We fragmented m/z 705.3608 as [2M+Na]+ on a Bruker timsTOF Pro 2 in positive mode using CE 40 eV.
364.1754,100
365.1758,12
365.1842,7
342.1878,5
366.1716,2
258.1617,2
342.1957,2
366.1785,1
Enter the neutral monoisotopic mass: 341.1852. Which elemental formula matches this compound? C18H23N5O2. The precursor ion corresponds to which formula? C36H46N10NaO4+. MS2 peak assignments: 364.1754 C18H23N5NaO2+.
